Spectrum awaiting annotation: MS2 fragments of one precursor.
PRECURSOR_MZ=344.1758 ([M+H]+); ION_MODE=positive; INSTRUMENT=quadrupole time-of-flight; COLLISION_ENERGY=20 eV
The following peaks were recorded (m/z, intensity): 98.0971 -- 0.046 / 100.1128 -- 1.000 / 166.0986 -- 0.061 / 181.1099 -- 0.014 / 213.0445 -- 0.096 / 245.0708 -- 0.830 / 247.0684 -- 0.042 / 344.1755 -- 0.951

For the [M+H]+ case the neutral comes to 344.1758 - 1.0073 = 343.1685 Da.
45 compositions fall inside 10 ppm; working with C14H25N5O3S (+2.1 ppm; RDBE 5).
Taking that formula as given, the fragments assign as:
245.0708 C8H13N4O3S+, loss of C6H13N
213.0445 C7H9N4O2S+, loss of C7H17NO
166.0986 C8H12N3O+, loss of C6H14N2O2S
100.1128 C6H14N+, loss of C8H12N4O3S
98.0971 C6H12N+, loss of C8H14N4O3S
Assign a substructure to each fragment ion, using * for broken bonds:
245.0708 *S(=O)(=O)NC1CCCn2nc(COC)nc21
213.0445 *Cc1nc2n(n1)CCCC2NS(*)(=O)=O
166.0986 *C1CCCn2nc(COC)nc21
100.1128 *N1CCCCCC1
Structure: COCc1nc2n(n1)CCCC2NS(=O)(=O)N1CCCCCC1 (C14H25N5O3S).
